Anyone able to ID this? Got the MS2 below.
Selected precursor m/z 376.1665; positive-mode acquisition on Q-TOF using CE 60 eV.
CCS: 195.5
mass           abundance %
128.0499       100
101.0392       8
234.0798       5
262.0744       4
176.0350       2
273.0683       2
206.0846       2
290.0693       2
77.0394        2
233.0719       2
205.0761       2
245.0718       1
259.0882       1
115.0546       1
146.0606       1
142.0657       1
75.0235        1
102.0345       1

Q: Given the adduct [M+H]+, what is the neutral mass? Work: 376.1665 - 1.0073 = 375.1592 Da.
Note: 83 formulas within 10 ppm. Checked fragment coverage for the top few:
C20H26NO4P -1.9 ppm, 100%
C21H26ClNO3 -2.4 ppm, 100%
C22H21N3O3 +2.5 ppm, 100%
Parsimony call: C22H21N3O3 (+2.5 ppm, RDBE 14) beats C20H26NO4P, which covers the fragments equally but needs more heteroatom kinds.
MS2 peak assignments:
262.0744 C16H10N2O2+, loss of C6H12NO
234.0798 C15H10N2O+, loss of C7H12NO2
128.0499 C9H6N+, loss of C13H16N2O3
101.0392 C8H5+, loss of C14H17N3O3
The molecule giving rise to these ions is C(=O)(c1ccc(OC)c(NC(=O)c2ccc3ccccc3n2)c1)N1CCCC1 (C22H21N3O3).
